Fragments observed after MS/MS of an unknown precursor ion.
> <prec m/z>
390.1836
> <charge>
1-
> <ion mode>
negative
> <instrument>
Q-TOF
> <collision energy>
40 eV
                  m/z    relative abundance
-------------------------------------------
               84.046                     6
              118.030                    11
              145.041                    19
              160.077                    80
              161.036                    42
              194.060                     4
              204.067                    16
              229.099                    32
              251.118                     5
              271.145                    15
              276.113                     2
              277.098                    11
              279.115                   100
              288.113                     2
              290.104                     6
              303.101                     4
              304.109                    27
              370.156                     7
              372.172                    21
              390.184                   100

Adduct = [M-H]-
Formula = C23H25N3O3
Groups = amide, lactam, benzene ring
Smiles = O=C(Nc1ccccc1C(=O)NC1CCCC1)c1cccc(N2CCCC2=O)c1
